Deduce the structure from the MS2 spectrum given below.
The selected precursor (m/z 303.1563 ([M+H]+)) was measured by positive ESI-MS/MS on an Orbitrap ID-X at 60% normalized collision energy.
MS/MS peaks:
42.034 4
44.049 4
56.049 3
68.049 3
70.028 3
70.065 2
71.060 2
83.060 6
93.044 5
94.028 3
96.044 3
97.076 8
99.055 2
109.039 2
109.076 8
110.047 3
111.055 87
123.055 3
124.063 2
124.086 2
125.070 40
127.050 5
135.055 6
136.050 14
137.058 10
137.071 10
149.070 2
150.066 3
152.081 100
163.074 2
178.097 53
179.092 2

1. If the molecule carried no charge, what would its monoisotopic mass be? 302.1491
2. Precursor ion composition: C14H19N6O2+
3. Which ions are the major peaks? 178.097 C9H12N3O+; 152.081 C7H10N3O+; 137.071 C7H9N2O+; 136.050 C6H6N3O+; 135.055 C7H7N2O+; 111.055 C5H7N2O+; 93.044 C5H5N2+; 83.060 C4H7N2+
4. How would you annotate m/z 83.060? C4H7N2+
5. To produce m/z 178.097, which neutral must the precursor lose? C5H7N3O
6. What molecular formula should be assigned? C14H18N6O2
7. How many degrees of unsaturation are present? 9
8. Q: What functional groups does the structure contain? methoxy; piperazine; pyrimidine
9. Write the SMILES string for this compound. COc1cc(N2CCN(c3nccn(C)c3=O)CC2)ncn1
